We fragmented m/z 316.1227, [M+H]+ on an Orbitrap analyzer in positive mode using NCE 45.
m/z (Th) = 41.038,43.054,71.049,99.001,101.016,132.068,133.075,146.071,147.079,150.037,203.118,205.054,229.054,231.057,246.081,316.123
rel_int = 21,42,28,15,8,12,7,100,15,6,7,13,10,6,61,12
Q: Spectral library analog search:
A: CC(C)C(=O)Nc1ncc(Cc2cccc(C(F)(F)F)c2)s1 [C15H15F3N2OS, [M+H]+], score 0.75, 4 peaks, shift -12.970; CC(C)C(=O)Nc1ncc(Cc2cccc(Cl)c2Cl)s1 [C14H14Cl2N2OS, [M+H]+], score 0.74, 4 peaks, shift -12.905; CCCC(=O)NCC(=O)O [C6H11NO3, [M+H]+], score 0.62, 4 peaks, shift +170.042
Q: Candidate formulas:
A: C15H17N5OS (+0.1 ppm), C11H22FNO6S (+0.8 ppm), C11H20ClF2N3O3 (-2.2 ppm), C12H15F2N5O3 (+3.6 ppm); 19 CHNOPSFCl formulas within 5 ppm
Q: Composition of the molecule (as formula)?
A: C15H17N5OS
Q: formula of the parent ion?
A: C15H18N5OS+
Q: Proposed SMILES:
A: c1(C)cc(-c2nn3c(C)nnc3s2)ccc1NC(=O)C(C)C
Q: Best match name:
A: 2-methyl-N-[2-methyl-4-(3-methyl[1,2,4]triazolo[3,4-b][1,3,4]thiadiazol-6-yl)phenyl]propanamide
